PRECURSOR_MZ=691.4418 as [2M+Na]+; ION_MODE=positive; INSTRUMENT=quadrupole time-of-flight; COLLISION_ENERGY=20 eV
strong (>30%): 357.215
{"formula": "C19H30N2O3", "fragments": "357.215 C19H30N2NaO3+"}
